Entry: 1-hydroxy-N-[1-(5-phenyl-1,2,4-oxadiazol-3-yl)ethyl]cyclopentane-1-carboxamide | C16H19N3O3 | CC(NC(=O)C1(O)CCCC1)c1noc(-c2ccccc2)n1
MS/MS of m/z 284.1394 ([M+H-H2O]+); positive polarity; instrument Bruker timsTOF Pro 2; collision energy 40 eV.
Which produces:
strong (>30%): 95.0486
medium (5-30%): 65.0387 67.0550 105.0343 109.0768 173.0714
weak (<5%): 66.0437 77.0396 119.0512
CCS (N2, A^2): 166.1
